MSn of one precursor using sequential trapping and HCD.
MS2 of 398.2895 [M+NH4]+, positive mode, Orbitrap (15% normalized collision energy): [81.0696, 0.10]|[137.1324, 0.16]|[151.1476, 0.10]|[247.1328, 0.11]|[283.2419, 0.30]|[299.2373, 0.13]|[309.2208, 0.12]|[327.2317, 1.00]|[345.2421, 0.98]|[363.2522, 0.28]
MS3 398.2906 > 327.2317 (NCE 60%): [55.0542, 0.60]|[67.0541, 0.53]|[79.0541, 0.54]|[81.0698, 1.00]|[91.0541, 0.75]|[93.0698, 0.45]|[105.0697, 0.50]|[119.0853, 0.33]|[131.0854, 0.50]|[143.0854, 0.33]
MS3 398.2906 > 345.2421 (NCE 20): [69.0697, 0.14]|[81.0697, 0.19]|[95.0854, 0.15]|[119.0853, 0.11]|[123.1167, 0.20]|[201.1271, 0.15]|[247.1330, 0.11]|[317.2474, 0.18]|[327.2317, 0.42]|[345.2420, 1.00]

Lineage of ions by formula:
C22H40NO5+ -(H9NO3)-> C22H31O2+
C22H40NO5+ -(H7NO2)-> C22H33O3+
FORMULA	C22H36O5
NAME	Limaprost
SMILES	CCCCC(C)CC(O)C=CC1C(O)CC(=O)C1CCCCC=CC(=O)O
